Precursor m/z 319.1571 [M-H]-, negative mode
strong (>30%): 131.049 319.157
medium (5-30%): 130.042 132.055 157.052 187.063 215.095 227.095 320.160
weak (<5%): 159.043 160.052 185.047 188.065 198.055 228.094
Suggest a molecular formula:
C19H20N4O
What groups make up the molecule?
amide, benzene ring, pyridine, imidazole
Can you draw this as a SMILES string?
C=CCN(CCc1ccccc1)C(=O)c1cnc2[nH]c(C)nc2c1
MS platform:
Bruker timsTOF Pro 2
Which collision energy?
stepped 20/40/60 eV
CCS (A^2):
183.3
